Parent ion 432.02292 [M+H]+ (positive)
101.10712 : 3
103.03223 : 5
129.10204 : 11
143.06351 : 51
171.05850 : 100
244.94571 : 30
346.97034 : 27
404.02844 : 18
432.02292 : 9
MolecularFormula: C15H18IN3O2S
Exercise: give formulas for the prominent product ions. 404.02844 C14H19IN3OS+; 346.97034 C11H12IN2OS+; 244.94571 C8H6IO+; 171.05850 C7H11N2OS+; 143.06351 C6H11N2S+
Inferred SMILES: c1c(C(=O)NC(=S)N2CCNC(=O)C2CC)ccc(C)c1I
Compound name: N-(2-ethyl-3-oxopiperazine-1-carbonothioyl)-3-iodo-4-methylbenzamide
MS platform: Orbitrap ID-X
CE: NCE 15
